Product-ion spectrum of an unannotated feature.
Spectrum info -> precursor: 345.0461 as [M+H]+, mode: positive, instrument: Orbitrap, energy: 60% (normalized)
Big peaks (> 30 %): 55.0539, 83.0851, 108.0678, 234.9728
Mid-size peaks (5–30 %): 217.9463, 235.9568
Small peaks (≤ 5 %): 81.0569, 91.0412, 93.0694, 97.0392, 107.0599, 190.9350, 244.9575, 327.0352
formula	C13H17IN2O
rdbe	6
name	N-(5-iodo-6-methylpyridin-2-yl)cyclohexanecarboxamide
smiles	Cc1nc(NC(=O)C2CCCCC2)ccc1I
